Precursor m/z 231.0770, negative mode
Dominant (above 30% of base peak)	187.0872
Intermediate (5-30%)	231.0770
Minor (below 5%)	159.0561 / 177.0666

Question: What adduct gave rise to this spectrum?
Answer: [M-H]-
Question: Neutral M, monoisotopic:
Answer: 232.0848
Question: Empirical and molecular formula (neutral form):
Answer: C12H12N2O3
Question: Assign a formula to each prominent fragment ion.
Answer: 187.0872 C11H11N2O-; 159.0561 C9H7N2O-
Question: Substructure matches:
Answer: carboxylic acid; benzene ring; pyrimidine
Question: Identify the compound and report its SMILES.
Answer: n1c(CCC(=O)O)n(C)c(=O)c2ccccc12
Question: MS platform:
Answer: Orbitrap ID-X
Question: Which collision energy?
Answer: NCE 20
